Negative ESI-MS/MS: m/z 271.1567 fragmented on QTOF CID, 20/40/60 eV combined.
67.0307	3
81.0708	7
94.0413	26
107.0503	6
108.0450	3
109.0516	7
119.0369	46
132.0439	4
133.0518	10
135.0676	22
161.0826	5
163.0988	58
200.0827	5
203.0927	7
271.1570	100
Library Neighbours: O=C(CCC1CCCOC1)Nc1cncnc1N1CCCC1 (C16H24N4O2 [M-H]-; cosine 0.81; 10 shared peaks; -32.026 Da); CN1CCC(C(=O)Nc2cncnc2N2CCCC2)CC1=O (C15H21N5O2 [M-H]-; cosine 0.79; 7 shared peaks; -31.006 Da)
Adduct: [M-H]-
Neutral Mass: 272.1637
Candidate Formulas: C15H20N4O (+1.0 ppm), C13H25N2O2P (-5.1 ppm), C14H25ClN2O (-5.7 ppm); 10 CHNOPSFCl formulas within 10 ppm
Formula: C15H20N4O
Fragments: 203.0927 C10H11N4O-, 163.0988 C8H11N4-, 135.0676 C6H7N4-, 133.0518 C6H5N4-, 119.0369 C5H3N4-, 109.0516 C4H5N4-, 94.0413 C4H4N3-, 81.0708 C6H9-
Groups: amide; pyrrolidine; pyrimidine; alkyne
Smiles: C#CCCCCC(=O)Nc1cncnc1N1CCCC1
Name: N-[4-(pyrrolidin-1-yl)pyrimidin-5-yl]hept-6-ynamide
